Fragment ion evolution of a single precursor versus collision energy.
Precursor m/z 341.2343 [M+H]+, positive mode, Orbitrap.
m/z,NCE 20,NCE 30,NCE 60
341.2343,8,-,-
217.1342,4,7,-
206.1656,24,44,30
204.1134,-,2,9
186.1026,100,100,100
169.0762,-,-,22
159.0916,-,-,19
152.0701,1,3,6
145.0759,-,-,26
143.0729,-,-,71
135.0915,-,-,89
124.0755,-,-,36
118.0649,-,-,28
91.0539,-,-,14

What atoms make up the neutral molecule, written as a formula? C20H28N4O. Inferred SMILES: Cc1cc(C)n(-c2ccc(CNC3CCCC34CCOCC4)cn2)n1.
